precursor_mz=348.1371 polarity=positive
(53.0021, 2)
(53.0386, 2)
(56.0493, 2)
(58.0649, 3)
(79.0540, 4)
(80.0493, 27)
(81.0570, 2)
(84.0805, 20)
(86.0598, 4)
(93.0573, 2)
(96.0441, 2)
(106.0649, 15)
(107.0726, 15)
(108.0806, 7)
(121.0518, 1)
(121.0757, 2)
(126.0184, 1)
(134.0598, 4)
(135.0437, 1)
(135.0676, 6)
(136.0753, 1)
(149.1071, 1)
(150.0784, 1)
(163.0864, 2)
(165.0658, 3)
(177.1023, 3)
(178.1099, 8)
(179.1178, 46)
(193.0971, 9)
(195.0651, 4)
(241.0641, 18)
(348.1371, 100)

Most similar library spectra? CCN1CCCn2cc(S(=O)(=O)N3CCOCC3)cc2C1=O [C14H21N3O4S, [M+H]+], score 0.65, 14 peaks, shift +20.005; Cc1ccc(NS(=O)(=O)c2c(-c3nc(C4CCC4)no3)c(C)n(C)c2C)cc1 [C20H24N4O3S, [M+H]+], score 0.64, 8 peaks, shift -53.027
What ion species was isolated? [M+H]+
Monoisotopic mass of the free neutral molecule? 347.1304
Best-fit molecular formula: C17H21N3O3S
Main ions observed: 241.0641 C10H13N2O3S+; 179.1178 C10H15N2O+; 178.1099 C10H14N2O+; 108.0806 C7H10N+; 107.0726 C7H9N+; 106.0649 C7H8N+; 84.0805 C5H10N+; 80.0493 C5H6N+
Sum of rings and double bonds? 9
Molecular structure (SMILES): CCN1CCCn2cc(S(=O)(=O)Nc3cccc(C)c3)cc2C1=O
Title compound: 2-ETHYL-N-(3-METHYLPHENYL)-1-OXO-1H,2H,3H,4H,5H-PYRROLO[1,2-A][1,4]DIAZEPINE-8-SULFONAMIDE
MS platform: Orbitrap ID-X, MSn scans merged into one pseudo-MS2
CE: stepped or merged NCE 15/20/30/40/60
